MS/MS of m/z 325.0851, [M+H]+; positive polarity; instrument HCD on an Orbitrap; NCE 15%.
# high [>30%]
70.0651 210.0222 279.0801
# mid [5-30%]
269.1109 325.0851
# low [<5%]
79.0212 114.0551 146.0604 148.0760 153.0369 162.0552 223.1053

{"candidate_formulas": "C14H16N2O5S (-0.5 ppm), C9H15Cl2FN8 (-0.8 ppm), C11H20ClF3O3S (+1.4 ppm); 46 CHNOPSFCl formulas within 5 ppm", "formula": "C14H16N2O5S", "smiles": "CN1C(=O)Cc2cc(S(=O)(=O)N3CCCC3C(=O)O)ccc21"}
